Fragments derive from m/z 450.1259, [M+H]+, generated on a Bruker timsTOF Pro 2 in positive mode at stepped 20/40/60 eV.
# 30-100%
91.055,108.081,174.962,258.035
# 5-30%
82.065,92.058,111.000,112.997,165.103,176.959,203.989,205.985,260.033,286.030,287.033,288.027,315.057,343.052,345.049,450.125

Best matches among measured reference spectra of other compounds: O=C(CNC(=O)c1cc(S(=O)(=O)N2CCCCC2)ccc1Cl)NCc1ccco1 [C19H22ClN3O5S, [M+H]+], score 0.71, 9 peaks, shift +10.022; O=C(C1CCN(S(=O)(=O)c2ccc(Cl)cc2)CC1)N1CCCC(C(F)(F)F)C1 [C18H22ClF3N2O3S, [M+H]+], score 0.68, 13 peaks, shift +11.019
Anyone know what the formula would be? C21H24ClN3O4S
Key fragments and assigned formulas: 343.052 C14H16ClN2O4S+, 286.030 C12H13ClNO3S+, 258.035 C11H13ClNO2S+, 203.989 C7H7ClNO2S+, 174.962 C6H4ClO2S+, 111.000 C6H4Cl+, 108.081 C7H10N+, 91.055 C7H7+
Notable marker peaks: 91.055 = benzyl/tropylium
Resolved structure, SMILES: O=C(CNC(=O)C1CCN(S(=O)(=O)c2ccc(Cl)cc2)CC1)NCc1ccccc1
